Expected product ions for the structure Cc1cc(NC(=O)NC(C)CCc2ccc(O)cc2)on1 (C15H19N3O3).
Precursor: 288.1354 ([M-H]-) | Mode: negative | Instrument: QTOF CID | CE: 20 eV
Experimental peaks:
{"Mz": [190.0873, 97.0413, 288.1360, 164.1073, 119.0501],
 "intensity": [100, 75, 16, 14, 12],
 "ion": ["C11H12NO2-", "C4H5N2O-", "C15H18N3O3-", "C10H14NO-", "C8H7O-"]}
